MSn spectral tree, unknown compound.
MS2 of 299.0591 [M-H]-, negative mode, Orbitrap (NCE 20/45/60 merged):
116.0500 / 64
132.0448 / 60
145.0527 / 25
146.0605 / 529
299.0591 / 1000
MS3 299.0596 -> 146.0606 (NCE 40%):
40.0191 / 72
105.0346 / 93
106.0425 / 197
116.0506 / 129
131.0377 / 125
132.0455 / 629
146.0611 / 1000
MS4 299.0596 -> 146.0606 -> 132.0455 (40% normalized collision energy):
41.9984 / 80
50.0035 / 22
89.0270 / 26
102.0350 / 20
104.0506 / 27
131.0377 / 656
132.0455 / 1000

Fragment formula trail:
C16H12ClN2O2- -(C7H4ClNO)-> C9H8NO- -(CH2)-> C8H6NO-
Empirical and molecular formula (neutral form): C16H13ClN2O2
Structural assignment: N(C(=O)Cc1noc2c(C)cccc12)c1ccc(Cl)cc1
